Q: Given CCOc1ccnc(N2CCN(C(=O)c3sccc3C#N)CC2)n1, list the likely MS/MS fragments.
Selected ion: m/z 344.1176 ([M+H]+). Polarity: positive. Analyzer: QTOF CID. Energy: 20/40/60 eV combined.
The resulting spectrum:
344.1182, 100; 135.9855, 78; 316.0874, 23; 179.0280, 10; 138.0668, 8; 164.0827, 5; 107.9906, 3; 135.0017, 3; 205.0434, 2
